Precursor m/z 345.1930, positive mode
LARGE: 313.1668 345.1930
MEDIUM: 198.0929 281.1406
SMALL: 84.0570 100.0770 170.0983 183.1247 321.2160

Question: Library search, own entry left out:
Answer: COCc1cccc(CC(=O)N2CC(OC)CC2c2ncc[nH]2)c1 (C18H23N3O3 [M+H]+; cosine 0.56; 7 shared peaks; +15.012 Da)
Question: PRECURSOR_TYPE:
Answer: [M+H]+
Question: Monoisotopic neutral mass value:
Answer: 344.1848
Question: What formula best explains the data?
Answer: C18H24N4O3
Question: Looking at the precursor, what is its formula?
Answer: C18H25N4O3+
Question: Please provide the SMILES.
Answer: COCc1cccc(CC(=O)N2CC(OC)CC2c2nncn2C)c1
Question: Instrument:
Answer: Bruker timsTOF Pro 2
Question: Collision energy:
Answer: 20 eV
Question: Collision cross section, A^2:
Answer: 251.7
